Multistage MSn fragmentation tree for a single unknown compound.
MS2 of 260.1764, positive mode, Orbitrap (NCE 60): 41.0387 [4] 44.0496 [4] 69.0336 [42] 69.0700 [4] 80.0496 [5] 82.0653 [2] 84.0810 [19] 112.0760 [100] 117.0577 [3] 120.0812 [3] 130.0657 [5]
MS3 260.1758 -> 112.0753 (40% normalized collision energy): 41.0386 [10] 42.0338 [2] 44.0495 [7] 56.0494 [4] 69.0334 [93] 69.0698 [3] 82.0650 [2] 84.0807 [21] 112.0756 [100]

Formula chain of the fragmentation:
C15H22N3O+ -(C9H12N2)-> C6H10NO+
1. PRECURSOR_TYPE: [M+H]+
2. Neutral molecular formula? C15H21N3O
3. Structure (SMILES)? O=C1CCCN1CCN1CCCC1c1cccnc1
